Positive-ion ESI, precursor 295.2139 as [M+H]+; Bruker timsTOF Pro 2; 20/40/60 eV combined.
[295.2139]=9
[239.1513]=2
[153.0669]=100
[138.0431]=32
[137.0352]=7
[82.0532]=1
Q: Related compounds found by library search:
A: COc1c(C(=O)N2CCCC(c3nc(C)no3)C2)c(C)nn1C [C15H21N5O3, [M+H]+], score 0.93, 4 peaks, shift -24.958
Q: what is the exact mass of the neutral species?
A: 294.2056
Q: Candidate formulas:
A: C12H27FN4O3 (-0.3 ppm), C13H31N2O3P (-2.1 ppm), C14H31ClN2O2 (-2.7 ppm), C15H26N4O2 (+3.6 ppm), C14H30O6 (+8.1 ppm); 10 CHNOPSFCl formulas within 10 ppm
Q: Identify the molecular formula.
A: C15H26N4O2
Q: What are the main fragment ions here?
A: 153.0669 C7H9N2O2+; 138.0431 C6H6N2O2+; 137.0352 C6H5N2O2+
Q: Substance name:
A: 1-tert-butyl-4-(5-methoxy-1,3-dimethyl-1H-pyrazole-4-carbonyl)piperazine
Q: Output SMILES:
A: COc1c(C(=O)N2CCN(C(C)(C)C)CC2)c(C)nn1C
